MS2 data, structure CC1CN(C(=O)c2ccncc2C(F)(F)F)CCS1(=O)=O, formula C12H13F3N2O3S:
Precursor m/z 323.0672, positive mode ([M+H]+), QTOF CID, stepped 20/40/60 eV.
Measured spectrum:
128.0310 = 5
147.0297 = 6
148.0374 = 66
161.0455 = 6
162.0532 = 5
174.0530 = 3
175.0596 = 2
176.0688 = 4
323.0679 = 100
